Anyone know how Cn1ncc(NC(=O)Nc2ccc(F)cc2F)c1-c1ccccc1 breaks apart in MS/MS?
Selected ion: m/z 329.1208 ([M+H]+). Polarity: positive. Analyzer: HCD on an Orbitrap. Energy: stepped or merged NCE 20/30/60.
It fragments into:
329.1209 308
200.0819 999
185.0587 62
174.1027 82
157.0763 26
155.0605 39
145.0762 63
132.0683 22
132.0445 24
130.0652 54
130.0463 53
118.0652 90
117.0574 33
106.0652 64
97.0397 23
69.0447 29
